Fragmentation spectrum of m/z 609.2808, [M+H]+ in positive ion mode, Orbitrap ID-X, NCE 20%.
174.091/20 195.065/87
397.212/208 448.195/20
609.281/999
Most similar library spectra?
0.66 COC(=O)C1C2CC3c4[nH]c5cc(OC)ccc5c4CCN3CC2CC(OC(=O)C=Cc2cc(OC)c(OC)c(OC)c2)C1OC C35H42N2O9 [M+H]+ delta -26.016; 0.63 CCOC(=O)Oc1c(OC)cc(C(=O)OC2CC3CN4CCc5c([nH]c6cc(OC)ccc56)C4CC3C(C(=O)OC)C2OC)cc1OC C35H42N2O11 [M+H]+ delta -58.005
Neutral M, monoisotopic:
608.2734
Formulas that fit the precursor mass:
C33H40N2O9 (+0.2 ppm), C27H44ClF6N2O2P (+0.3 ppm), C19H42F6N8O3S2 (+1.6 ppm); 277 CHNOPSFCl formulas within 5 ppm
What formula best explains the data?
C33H40N2O9
Formula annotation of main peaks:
397.212 C23H29N2O4+; 195.065 C10H11O4+
What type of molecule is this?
Alkaloids and derivatives / Yohimbine alkaloids
functional_groups:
ester, methoxy, tertiary amine, benzene ring, indole, piperidine
Candidate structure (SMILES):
COC(=O)C1C2CC3c4[nH]c5cc(OC)ccc5c4CCN3CC2CC(OC(=O)c2cc(OC)c(OC)c(OC)c2)C1OC
What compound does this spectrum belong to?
reserpine
Primary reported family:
Apocynaceae
